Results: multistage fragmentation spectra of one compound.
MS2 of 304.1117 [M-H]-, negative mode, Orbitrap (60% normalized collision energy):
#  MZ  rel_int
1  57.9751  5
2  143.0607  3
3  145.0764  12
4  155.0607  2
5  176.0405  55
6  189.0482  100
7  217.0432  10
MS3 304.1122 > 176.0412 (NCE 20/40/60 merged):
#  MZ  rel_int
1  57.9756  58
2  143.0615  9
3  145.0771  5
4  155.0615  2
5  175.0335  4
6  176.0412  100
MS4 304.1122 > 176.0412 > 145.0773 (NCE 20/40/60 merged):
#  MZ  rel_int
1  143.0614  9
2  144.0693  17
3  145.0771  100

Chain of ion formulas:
C15H18N3O2S- -(C6H10NO2)-> C9H8N2S-
Q: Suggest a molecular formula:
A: C15H19N3O2S
Q: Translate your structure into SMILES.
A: Cc1ccc2[nH]c(SCC(=O)N3CCOCC3)nc2c1C
